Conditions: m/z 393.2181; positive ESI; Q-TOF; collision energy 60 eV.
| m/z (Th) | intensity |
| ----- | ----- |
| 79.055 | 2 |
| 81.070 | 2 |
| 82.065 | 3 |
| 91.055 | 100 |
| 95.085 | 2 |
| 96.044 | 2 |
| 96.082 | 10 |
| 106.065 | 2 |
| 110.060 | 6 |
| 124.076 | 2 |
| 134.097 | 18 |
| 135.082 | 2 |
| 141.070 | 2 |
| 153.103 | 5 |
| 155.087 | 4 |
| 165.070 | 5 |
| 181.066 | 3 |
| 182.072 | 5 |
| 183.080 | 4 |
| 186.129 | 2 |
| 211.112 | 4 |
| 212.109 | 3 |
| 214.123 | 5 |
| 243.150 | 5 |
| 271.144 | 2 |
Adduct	[M+H]+
Neutral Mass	392.2100
Precursor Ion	C24H29N2O3+
Formula	C24H28N2O3
Rdbe	12
Smiles	CCc1ccccc1OC(C(=O)N1CCCC2(CNC(=O)C2)C1)c1ccccc1
